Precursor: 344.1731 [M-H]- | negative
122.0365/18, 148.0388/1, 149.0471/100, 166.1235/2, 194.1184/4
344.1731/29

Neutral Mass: 345.1801
Formula: C17H23N5O3
Fragments: 194.1184 C11H16NO2-; 149.0471 C6H5N4O-
Name: N'-cycloheptyl-N-{2-oxo-1H,2H,3H-imidazo[4,5-b]pyridin-5-yl}butanediamide
Smiles: O=C(CCC(=O)NC1CCCCCC1)Nc1ccc2[nH]c(=O)[nH]c2n1
Instrument: Bruker timsTOF Pro 2
Collision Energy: 20/40/60 eV combined
Ccs: 180.2
